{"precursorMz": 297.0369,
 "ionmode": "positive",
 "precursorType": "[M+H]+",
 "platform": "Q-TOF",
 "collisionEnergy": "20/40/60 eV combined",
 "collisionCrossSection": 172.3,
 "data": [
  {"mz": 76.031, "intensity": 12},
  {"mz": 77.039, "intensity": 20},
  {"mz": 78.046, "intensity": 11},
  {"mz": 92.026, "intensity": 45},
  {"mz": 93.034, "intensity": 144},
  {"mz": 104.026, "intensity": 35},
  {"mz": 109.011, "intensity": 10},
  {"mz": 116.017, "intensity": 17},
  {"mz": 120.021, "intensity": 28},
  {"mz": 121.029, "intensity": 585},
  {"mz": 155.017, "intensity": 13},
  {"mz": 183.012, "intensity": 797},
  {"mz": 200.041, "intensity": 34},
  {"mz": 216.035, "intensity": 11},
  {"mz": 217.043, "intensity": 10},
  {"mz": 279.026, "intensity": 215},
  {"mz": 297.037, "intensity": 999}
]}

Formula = C12H12N2O3S2
Smiles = Cc1csc(NC(=O)c2ccc(S(C)(=O)=O)cc2)n1
